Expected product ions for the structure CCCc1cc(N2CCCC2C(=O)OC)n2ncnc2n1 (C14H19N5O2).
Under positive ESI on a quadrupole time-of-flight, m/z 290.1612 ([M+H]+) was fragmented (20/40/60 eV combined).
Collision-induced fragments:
small at m/z 107.0480 133.0535 136.0863 137.0830 148.0765 190.1094 [C9H12N5+] 193.1085 204.1281.
medium at m/z 162.0893 176.1056 202.1090 [C10H12N5+] 203.1177 230.1407 [C12H16N5+].
large at m/z 290.1618 [C14H20N5O2+].
Collision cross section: 166.5
